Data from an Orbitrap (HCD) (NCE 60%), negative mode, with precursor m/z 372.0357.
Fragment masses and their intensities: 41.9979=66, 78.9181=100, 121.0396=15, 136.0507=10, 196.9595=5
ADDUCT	[M-H]-
FORMULA	C17H16BrN3O2
FRAGMENTS	41.9979 CNO-
DIAGNOSTIC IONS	41.9979 = cyanate
SMILES	O=C(c1ccncc1)N1N=C(CC)CC1(O)c1ccc(Br)cc1
NAME	5-(4-bromophenyl)-3-ethyl-1-isonicotinoyl-4,5-dihydro-1H-pyrazol-5-ol
